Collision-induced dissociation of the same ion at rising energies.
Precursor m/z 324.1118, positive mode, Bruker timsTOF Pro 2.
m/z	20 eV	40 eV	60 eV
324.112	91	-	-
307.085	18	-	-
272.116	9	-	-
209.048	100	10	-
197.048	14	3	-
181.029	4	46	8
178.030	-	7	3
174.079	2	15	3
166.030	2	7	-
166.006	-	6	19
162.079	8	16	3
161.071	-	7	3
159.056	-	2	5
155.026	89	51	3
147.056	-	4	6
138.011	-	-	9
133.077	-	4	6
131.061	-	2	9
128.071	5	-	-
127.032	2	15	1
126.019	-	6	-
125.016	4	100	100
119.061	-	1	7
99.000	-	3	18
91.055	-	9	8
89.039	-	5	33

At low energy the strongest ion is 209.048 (C10H10ClN2O+), but at high energy 125.016 (C7H6Cl+) outgrows it.
Q: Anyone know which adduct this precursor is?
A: [M+H]+
Q: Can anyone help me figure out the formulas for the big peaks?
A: 307.085 C15H16ClN2O3+, 209.048 C10H10ClN2O+, 197.048 C9H10ClN2O+, 155.026 C8H8ClO+, 127.032 C7H8Cl+, 125.016 C7H6Cl+, 99.000 C5H4Cl+, 89.039 C7H5+
Q: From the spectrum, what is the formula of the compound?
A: C15H18ClN3O3
Q: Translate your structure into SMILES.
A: o1nc(Cc2cc(Cl)ccc2OC)nc1C1OCCC1CN
